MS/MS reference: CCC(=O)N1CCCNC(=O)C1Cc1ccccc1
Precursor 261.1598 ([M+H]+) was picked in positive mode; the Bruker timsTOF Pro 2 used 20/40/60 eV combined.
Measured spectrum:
strong (>30%): 114.0923 [C6H12NO+] 233.1657 [C14H21N2O+]
medium (5-30%): 86.0607 [C4H8NO+] 105.0706 [C8H9+] 132.0818 [C9H10N+] 134.0973 [C9H12N+] 160.1132 [C11H14N+] 177.1396 [C11H17N2+] 205.1348 [C12H17N2O+]
weak (<5%): 103.0551 [C8H7+]
